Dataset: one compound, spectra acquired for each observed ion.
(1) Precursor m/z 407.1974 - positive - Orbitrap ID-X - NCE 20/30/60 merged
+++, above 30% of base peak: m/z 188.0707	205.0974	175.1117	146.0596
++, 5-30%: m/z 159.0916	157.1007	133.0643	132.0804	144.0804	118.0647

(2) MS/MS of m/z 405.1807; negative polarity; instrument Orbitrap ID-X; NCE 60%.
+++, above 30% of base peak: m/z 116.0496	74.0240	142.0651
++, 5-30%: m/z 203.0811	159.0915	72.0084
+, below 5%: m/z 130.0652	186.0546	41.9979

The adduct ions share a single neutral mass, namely 406.1901 from 407.1974 as [M+H]+, 406.1880 from 405.1807 as [M-H]-.
formula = C24H26N2O4
fragments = from the [M+H]+ precursor, 205.0974 C11H13N2O2+, 188.0707 C11H10NO2+, 175.1117 C12H15O+, 159.0916 C10H11N2+, 146.0596 C9H8NO+
class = Organic acids and derivatives / Carboxylic acids and derivatives
smiles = c1ccc2[nH]cc(CC(NC(=O)Cc3ccc4c(c3)CCC(C)(C)O4)C(=O)O)c2c1
